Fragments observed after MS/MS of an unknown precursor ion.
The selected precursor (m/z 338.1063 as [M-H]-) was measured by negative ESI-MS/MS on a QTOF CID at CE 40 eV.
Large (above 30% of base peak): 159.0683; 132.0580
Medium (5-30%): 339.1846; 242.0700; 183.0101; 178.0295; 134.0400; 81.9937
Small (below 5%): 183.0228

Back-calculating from [M-H]-, 338.1063 + 1.0073 yields a neutral mass of 339.1136 Da.
There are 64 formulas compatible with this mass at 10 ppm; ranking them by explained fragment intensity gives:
C9H18FN7O4S +3.2 ppm, 97%
C9H16ClF2N9O +0.4 ppm, 95%
C17H14FN5O2 +1.2 ppm, 94%
C18H18N3O2P -0.3 ppm, 89%
C12H17F4N5S -1.5 ppm, 89%
Rather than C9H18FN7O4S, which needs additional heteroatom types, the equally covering C17H14FN5O2 is selected (+1.2 ppm, RDBE 13).
Formulas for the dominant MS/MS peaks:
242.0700 C11H8N5O2-, loss of C6H5F
134.0400 C8H5FN-, loss of C9H8N4O2
81.9937 C3NO2-, loss of C14H13FN4
Rough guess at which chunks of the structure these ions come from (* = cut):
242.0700 *C(=O)NCC(=O)Nc1cccc(-n2cnnc2)c1
81.9937 *C(=O)CNC(*)=O
Compound: O=C(CNC(=O)c1ccccc1F)Nc1cccc(-n2cnnc2)c1; Formula: C17H14FN5O2
